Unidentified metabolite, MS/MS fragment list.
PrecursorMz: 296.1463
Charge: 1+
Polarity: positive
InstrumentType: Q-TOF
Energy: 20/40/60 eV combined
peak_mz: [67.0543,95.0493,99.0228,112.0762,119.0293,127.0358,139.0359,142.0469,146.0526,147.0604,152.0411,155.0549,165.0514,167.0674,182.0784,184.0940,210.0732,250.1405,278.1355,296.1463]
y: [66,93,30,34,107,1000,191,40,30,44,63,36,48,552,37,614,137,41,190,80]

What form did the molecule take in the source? [M+H]+. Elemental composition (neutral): C16H19F2NO2. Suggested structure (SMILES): O=C(NCC1(c2ccc(F)cc2F)CC1)C1(O)CCCC1. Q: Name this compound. N-{[1-(2,4-difluorophenyl)cyclopropyl]methyl}-1-hydroxycyclopentane-1-carboxamide.
